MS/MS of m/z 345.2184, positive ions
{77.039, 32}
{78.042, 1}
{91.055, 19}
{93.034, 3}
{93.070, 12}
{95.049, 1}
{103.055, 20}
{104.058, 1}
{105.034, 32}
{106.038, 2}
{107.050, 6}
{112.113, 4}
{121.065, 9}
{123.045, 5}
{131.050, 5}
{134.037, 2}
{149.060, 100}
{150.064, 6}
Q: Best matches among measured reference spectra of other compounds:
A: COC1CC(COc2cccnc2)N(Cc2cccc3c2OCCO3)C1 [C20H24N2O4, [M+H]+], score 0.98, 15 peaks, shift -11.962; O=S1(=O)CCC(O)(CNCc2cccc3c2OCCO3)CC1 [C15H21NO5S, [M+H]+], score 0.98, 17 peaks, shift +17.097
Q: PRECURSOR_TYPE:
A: [M+H]+
Q: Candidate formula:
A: C20H28N2O3
Q: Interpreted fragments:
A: 149.060 C9H9O2+; 105.034 C7H5O+; 77.039 C6H5+
Q: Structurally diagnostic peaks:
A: 91.055 = benzyl/tropylium, 77.039 = phenyl
Q: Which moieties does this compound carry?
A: amide, secondary amine, benzene ring, piperidine
Q: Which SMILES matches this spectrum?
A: CCC1CN(C(=O)C2CC2)CCC1NCc1cccc2c1OCCO2
Q: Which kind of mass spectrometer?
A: Bruker timsTOF Pro 2
Q: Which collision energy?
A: 60 eV
Q: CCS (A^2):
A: 177.0
